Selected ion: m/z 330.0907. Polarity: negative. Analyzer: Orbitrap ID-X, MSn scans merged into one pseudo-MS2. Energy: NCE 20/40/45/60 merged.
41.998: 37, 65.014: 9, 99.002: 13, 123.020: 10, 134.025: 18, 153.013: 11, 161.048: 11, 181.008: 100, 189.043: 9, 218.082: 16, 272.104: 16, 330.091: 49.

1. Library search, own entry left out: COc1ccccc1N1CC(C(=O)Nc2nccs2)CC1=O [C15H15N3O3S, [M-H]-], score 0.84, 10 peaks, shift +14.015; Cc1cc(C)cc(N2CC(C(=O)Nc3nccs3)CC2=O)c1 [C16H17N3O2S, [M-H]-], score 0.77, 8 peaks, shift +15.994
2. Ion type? [M-H]-
3. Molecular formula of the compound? C16H17N3O3S
4. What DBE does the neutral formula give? 10
5. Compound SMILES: CCOc1ccc(N2CC(C(=O)Nc3nccs3)CC2=O)cc1
6. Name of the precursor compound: 1-(4-ethoxyphenyl)-5-oxo-N-(1,3-thiazol-2-yl)pyrrolidine-3-carboxamide
